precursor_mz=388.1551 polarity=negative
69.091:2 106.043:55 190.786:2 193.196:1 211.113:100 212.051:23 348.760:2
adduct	[M-H]-
candidate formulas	C24H23NO4 (-0.9 ppm), C19H26F3NO2S (-3.2 ppm), C14H24FN7O3S (-5.6 ppm), C15H28N5O3PS (-6.9 ppm), C16H34Cl2NO3P (-7.6 ppm); 94 CHNOPSFCl formulas within 10 ppm
formula	C24H23NO4
fragments	211.113 C15H15O-; 106.043 C7H6O-
smiles	Cc1cccc(COc2cccc(CC(=O)Nc3cccc(CC(=O)O)c3)c2)c1
instrument	Bruker timsTOF Pro 2
collision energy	40 eV
ccs	211.5
